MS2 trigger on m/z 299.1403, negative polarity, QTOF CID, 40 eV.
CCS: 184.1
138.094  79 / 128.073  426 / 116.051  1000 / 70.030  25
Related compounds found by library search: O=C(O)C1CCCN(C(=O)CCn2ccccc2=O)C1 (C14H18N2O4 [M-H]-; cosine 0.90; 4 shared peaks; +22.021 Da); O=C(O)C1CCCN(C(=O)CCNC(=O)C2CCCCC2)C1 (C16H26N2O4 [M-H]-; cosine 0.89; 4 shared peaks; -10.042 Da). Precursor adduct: [M-H]-. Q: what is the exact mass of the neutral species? 300.1474. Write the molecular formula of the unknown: C17H20N2O3. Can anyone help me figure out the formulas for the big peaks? 138.094 C8H12NO-, 128.073 C6H10NO2-, 116.051 C8H6N-. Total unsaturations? 9. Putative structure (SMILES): O=C(CCn1ccc2ccccc21)NC1CCC(C(=O)O)C1. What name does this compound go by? 3-[3-(1H-indol-1-yl)propanamido]cyclopentane-1-carboxylic acid.
